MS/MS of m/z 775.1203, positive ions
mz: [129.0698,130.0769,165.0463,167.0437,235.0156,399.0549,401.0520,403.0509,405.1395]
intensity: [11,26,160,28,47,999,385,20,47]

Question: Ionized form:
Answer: [2M+Na]+
Question: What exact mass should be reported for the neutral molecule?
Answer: 376.0648
Question: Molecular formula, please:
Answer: C18H17ClN2O3S
Question: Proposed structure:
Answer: O=S(=O)(Cc1noc2ccccc12)NC(c1ccc(Cl)cc1)C1CC1
Question: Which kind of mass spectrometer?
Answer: Bruker timsTOF Pro 2
Question: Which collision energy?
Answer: stepped 20/40/60 eV
Question: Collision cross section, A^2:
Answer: 265.1
